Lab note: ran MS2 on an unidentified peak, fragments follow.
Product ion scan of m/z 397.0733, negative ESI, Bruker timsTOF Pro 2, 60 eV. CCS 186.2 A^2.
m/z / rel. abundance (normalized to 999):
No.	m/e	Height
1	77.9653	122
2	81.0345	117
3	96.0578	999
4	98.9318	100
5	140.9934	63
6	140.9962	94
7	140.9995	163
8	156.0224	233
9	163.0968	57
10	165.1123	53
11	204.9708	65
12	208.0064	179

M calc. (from [M-H]-): 397.0733 + 1.0073 = 398.0806 Da
formula_candidates=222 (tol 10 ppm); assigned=C16H19ClN4O4S; error=-2.5 ppm; rdbe=9
Reading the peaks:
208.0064 C9H6NO3S-, loss of C7H12ClN3O
96.0578 C4H6N3-, loss of C12H12ClNO4S
81.0345 C5H5O-, loss of C11H13ClN4O3S
77.9653 NO2S-, loss of C16H18ClN3O2
Product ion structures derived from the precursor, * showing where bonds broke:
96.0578 *N(*)c1ccnn1C
77.9653 *NS(*)(=O)=O
The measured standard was 2-chloro-5-methoxy-N-[1-(1-methyl-1H-pyrazol-5-yl)-2-oxopiperidin-3-yl]benzene-1-sulfonamide (C16H19ClN4O4S), SMILES COc1ccc(Cl)c(S(=O)(=O)NC2CCCN(c3ccnn3C)C2=O)c1.
